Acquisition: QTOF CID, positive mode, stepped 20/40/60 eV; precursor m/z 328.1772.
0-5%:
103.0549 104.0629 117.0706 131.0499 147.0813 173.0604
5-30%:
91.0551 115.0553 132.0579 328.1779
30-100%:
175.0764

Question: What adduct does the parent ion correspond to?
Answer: [M+H]+
Question: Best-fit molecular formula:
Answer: C17H21N5O2
Question: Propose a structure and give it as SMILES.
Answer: COc1ccc(C(=O)N2CCCC(c3nnn[nH]3)C2)cc1C1CC1
